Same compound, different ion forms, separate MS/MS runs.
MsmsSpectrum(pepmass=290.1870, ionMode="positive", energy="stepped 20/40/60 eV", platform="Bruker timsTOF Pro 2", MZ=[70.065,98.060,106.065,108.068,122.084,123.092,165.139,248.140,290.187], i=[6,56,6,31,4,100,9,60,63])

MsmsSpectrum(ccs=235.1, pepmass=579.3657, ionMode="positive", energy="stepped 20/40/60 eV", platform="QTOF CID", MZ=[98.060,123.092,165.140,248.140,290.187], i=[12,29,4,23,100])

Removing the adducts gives 289.1797 from 290.1870 as [M+H]+, 289.1792 from 579.3657 as [2M+H]+.
State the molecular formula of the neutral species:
C16H23N3O2
Main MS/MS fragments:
from the [M+H]+ precursor, 248.140 C13H18N3O2+; 165.139 C10H17N2+; 123.092 C7H11N2+; 106.065 C7H8N+; 98.060 C5H8NO+
What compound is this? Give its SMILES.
CC(C)N(C)c1cccc(NC(=O)C2CCCC(=O)N2)c1
